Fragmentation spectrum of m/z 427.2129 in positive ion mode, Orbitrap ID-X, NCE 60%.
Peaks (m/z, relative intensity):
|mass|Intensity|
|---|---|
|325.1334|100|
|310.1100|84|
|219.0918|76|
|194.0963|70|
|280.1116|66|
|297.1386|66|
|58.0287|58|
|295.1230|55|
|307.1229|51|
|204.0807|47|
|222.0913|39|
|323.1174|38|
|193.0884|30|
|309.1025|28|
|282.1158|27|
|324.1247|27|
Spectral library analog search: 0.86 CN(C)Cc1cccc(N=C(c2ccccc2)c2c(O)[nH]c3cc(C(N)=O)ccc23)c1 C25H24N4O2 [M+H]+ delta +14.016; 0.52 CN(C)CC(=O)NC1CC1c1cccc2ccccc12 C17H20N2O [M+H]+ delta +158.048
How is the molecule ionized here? [M+H]+
Uncharged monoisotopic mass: 426.2056
Which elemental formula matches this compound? C26H26N4O2
Peak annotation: 325.1334 C22H17N2O+, 310.1100 C21H14N2O+, 307.1229 C22H15N2+, 297.1386 C21H17N2+, 295.1230 C21H15N2+, 219.0918 C15H11N2+, 194.0963 C14H12N+, 58.0287 C2H4NO+
How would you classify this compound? Organoheterocyclic compounds > Indoles and derivatives > Indolecarboxylic acids and derivatives
Title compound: MEK inhibitor
Canonical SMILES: CNC(=O)c1ccc2c(C(=Nc3cccc(CN(C)C)c3)c3ccccc3)c(O)[nH]c2c1
